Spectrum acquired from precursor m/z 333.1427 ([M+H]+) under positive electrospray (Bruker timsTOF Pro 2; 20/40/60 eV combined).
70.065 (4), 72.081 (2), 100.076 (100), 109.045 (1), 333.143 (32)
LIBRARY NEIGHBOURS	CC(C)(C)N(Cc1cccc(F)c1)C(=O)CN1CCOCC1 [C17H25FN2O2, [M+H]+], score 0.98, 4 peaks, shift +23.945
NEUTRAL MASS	332.1348
FORMULA	C15H19F3N2O3
FRAGMENTS	100.076 C5H10NO+; 70.065 C4H8N+
GROUPS	amide, tertiary amine, benzene ring, morpholine, trifluoromethyl
SMILES	CN(Cc1ccccc1OC(F)(F)F)C(=O)CN1CCOCC1
